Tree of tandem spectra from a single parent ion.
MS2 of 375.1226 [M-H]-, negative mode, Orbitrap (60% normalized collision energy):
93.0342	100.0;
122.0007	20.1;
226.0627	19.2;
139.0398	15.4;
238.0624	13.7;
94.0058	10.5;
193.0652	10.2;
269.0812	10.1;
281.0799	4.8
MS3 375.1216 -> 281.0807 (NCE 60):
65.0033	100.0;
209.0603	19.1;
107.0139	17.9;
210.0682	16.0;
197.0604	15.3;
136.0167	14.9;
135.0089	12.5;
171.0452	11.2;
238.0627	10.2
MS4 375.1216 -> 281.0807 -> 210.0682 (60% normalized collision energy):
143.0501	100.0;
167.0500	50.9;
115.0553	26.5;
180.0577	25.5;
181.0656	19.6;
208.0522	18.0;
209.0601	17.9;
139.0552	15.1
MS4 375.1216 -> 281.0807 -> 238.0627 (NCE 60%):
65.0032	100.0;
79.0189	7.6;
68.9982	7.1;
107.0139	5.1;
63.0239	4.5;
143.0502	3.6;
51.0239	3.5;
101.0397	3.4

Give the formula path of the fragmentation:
C23H19O5- -(C6H6O)-> C17H13O4- -(C3H3O2)-> C14H10O2-
C23H19O5- -(C6H6O)-> C17H13O4- -(C2H3O)-> C15H10O3-
Question: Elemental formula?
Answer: C23H20O5
Question: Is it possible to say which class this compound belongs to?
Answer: Linear diarylheptanoids
Question: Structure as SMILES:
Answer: COc1cc(O)c(Cc2ccccc2O)c(O)c1C(=O)C=Cc1ccccc1
